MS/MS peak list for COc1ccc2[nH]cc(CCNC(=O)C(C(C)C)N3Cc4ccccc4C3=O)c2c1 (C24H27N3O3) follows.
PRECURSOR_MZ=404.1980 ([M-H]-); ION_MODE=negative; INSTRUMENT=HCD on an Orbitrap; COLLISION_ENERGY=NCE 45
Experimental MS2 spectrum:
(41.998,1000) (144.044,351) (157.052,325) (231.112,206) (186.091,183) (188.107,174) (145.052,174) (131.037,151) (213.102,148) (132.044,141) (258.136,93) (100.076,56)
